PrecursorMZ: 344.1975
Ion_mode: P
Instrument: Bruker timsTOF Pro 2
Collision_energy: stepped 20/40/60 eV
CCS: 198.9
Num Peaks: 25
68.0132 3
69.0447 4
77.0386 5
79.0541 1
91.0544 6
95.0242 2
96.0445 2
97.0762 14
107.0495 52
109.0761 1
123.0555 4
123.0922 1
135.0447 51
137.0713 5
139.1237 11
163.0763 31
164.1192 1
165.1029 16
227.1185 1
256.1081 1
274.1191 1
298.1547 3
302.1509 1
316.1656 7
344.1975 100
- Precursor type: [M+H]+
- Formula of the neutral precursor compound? C19H25N3O3
- State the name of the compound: ethyl 4-({[1-ethyl-3-(propan-2-yl)-1H-pyrazol-4-yl]formamido}methyl)benzoate
- Elucidated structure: CCOC(=O)c1ccc(CNC(=O)c2cn(CC)nc2C(C)C)cc1
